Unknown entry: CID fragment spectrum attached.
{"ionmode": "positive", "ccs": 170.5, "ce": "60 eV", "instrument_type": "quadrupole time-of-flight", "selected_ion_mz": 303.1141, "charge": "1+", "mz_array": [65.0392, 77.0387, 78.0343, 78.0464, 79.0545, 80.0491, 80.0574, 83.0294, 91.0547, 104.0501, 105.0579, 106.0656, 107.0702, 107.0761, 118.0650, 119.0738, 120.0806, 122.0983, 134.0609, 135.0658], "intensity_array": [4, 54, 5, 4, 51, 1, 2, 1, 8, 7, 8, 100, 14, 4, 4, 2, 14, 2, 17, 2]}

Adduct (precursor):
[M+H]+
What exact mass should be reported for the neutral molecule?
302.1067
Peak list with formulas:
120.0806 C8H10N+, 118.0650 C8H8N+, 106.0656 C7H8N+, 91.0547 C7H7+, 79.0545 C6H7+, 78.0464 C6H6+, 77.0387 C6H5+
Diagnostic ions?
77.0387 = phenyl
Give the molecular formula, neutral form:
C16H15FN2O3
What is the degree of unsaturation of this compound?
10
Which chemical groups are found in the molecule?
carboxylic acid, amide, aniline nitrogen, benzene ring, aryl fluoride
State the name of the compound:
5-[3-(dimethylamino)benzamido]-2-fluorobenzoic acid
Proposed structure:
CN(C)c1cccc(C(=O)Nc2ccc(F)c(C(=O)O)c2)c1
